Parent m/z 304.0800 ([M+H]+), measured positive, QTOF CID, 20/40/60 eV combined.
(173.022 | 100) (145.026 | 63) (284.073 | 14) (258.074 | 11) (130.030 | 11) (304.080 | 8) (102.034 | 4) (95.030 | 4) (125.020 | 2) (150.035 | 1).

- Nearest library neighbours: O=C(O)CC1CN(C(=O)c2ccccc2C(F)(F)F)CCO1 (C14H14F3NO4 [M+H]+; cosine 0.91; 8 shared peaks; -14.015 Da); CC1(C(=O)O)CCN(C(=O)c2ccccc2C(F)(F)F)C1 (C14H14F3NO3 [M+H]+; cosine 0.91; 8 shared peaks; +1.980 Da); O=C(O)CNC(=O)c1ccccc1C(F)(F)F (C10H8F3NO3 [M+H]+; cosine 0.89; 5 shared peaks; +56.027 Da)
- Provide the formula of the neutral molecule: C13H12F3NO4
- Annotate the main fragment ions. 284.073 C13H12F2NO4+; 258.074 C12H11F3NO2+; 173.022 C8H4F3O+; 145.026 C7H4F3+; 102.034 C7H4N+
- Precursor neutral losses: FH (hydrogen fluoride) to 284.073, CH2O2 (formic acid (or H2O + CO)) to 258.074
- Structure, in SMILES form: O=C(O)C1CN(C(=O)c2ccccc2C(F)(F)F)CCO1
